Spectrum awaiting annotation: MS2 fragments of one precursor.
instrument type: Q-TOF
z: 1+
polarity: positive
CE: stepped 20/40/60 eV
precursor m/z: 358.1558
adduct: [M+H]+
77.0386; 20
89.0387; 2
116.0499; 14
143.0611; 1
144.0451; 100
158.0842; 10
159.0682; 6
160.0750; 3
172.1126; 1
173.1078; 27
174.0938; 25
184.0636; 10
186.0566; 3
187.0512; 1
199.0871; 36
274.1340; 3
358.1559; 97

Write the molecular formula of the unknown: C22H19N3O2. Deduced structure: c1ccccc1-c1noc(C)c1C(=O)Nc1cc(CC)nc2ccccc12.
